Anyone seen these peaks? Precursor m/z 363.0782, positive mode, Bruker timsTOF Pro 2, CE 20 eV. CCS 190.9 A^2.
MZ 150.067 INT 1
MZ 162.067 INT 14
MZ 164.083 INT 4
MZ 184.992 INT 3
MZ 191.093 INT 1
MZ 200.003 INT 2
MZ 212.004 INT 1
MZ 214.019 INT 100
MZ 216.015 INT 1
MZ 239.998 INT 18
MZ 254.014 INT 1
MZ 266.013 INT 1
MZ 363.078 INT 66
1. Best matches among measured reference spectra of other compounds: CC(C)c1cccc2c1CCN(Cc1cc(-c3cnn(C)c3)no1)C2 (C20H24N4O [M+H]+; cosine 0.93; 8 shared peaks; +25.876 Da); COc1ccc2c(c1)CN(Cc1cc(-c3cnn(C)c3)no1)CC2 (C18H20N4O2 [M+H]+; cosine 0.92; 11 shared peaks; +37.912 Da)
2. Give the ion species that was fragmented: [M+H]+
3. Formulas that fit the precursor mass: C9H16F2N4O7S (+0.4 ppm), C12H12F6N2O4 (+2.2 ppm), C17H16Cl2N4O (+2.2 ppm), C25H11FO2 (-9.3 ppm); 145 CHNOPSFCl formulas within 10 ppm
4. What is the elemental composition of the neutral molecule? C17H16Cl2N4O
5. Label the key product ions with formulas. 214.019 C10H10Cl2N+, 164.083 C8H10N3O+, 162.067 C8H8N3O+
6. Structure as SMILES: Cn1cc(-c2cc(CN3CCc4cc(Cl)cc(Cl)c4C3)on2)cn1
